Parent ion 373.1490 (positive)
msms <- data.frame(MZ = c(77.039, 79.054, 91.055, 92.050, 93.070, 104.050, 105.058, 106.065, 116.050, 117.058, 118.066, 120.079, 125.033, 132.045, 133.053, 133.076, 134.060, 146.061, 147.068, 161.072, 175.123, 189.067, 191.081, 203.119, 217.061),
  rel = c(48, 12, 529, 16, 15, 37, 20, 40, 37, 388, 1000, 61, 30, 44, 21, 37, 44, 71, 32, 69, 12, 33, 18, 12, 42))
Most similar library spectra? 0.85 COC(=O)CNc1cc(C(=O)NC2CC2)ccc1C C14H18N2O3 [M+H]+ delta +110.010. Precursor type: [M+H]+. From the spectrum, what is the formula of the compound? C16H19F3N4O3. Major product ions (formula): 120.079 C8H10N+; 91.055 C7H7+; 77.039 C6H5+. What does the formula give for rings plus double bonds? 8. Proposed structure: Cc1ccc(C(=O)NC2CC2)cc1NCC(=O)NC(=O)NCC(F)(F)F. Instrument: Bruker timsTOF Pro 2. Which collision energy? 60 eV. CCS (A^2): 178.9.
